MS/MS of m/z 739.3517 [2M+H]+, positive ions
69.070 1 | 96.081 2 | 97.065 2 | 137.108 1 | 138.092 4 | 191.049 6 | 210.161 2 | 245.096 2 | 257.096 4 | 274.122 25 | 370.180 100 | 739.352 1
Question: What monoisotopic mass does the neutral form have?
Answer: 369.1722
Question: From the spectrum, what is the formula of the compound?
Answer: C17H27N3O4S
Question: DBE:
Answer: 6
Question: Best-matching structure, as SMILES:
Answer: O=C1CCC(NS(=O)(=O)C2CN(C(=O)C3CCCC3)C2)C2(CCC2)N1
Question: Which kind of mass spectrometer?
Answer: Bruker timsTOF Pro 2
Question: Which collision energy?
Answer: 20/40/60 eV combined
Question: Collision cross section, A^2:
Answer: 257.9
